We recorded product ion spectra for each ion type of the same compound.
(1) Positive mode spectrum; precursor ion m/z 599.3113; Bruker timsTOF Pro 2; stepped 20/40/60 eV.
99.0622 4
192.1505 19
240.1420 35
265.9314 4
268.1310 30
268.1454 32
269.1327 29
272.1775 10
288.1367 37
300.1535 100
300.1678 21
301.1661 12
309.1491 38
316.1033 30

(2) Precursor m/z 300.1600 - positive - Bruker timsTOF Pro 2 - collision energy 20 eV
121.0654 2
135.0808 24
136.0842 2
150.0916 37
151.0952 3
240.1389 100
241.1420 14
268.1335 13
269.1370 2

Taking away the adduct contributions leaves 299.1520 from 599.3113 as [2M+H]+; 299.1527 from 300.1600 as [M+H]+.
- Neutral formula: C18H21NO3
- What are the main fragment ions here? from the [2M+H]+ precursor, 268.1310 C17H18NO2+
- Output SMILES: COc1ccccc1CCNC(=O)C(OC)c1ccccc1
